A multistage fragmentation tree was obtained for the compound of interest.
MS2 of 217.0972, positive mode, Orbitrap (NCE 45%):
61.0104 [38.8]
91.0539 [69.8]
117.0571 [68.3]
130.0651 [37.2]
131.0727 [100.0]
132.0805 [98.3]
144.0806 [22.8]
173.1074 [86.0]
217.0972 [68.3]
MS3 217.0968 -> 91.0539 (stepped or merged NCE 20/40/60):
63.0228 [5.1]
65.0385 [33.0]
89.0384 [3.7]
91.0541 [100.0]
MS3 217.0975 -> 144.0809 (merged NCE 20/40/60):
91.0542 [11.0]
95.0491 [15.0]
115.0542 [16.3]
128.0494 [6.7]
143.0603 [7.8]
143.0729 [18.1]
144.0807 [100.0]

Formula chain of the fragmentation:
C12H13N2O2+ -(C2H3NO2)-> C10H10N+
Adduct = [M+H]+
Formula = C12H12N2O2
Smiles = Cn1nc(C2CC2C(=O)O)c2ccccc21
